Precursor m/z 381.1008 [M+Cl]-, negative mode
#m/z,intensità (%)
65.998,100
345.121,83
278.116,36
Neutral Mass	346.1309
Formula	C16H19ClN6O
Smiles	C1CN(C(=O)CC#N)CC(N(C)c2nc(Cl)nc3[nH]ccc23)C1C
Instrument	Orbitrap ID-X
Collision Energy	NCE 20
